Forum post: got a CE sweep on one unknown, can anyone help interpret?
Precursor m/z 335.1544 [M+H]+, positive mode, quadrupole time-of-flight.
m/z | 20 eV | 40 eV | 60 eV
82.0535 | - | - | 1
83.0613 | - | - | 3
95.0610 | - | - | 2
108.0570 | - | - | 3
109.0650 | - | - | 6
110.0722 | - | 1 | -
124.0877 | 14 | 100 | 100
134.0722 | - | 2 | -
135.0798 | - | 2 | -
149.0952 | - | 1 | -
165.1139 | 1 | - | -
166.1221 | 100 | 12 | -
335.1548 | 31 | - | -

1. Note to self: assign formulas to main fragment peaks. 124.0877 C6H10N3+
2. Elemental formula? C16H22N4O2S
3. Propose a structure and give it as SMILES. Cc1ccc(C)c(S(=O)(=O)N2CCN(c3cnn(C)c3)CC2)c1
